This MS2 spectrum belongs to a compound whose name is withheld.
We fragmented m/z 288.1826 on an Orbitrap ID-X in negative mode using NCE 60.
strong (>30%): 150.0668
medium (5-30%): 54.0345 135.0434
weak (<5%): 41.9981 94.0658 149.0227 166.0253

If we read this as [M-H]-, the neutral should be 288.1826 + 1.0073 = 289.1899 Da.
5 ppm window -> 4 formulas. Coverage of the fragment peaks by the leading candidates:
C15H31NS2 +0.3 ppm, 11%
C15H23N5O -1.3 ppm, 97%
C10H23F4N5 +3.2 ppm, 74%
C14H27NO5 +3.3 ppm, 12%
m/z 41.9981 unexplained by C10H23F4N5; explained by C15H23N5O as CNO-.
The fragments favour C15H23N5O (-1.3 ppm; RDBE 7).
Fragments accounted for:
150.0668 C7H8N3O-, loss of C8H14N2
135.0434 C6H5N3O-, loss of C9H17N2
Assign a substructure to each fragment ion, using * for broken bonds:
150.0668 *C(=O)Nc1n[nH]c(CC)c1C
Compound: c1(NC(=O)c2cc(C(C)(C)C)nn2C)n[nH]c(CC)c1C; Formula: C15H23N5O
